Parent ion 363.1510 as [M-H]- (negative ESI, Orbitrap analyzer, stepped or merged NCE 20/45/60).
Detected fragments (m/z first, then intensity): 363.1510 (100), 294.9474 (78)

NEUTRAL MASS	364.1587
CANDIDATE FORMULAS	C22H21FN2O2 (-1.2 ppm), C13H27ClF2N2O5 (+1.7 ppm), C12H27F2N2O6P (+2.2 ppm), C9H26ClFN8O2S (+3.0 ppm), C17H24N4O3S (+3.7 ppm); 36 CHNOPSFCl formulas within 5 ppm
FORMULA	C22H21FN2O2
